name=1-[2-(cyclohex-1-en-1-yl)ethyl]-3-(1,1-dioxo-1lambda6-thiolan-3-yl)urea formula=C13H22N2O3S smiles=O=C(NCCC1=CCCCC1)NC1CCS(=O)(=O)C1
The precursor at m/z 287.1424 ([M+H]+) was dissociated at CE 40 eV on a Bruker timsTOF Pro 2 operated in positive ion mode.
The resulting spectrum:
67.0547[26]
79.0541[3]
81.0703[9]
95.0859[5]
107.0859[8]
109.1015[50]
119.0168[10]
124.1125[8]
134.0962[2]
136.0432[100]
138.0388[6]
152.1075[63]
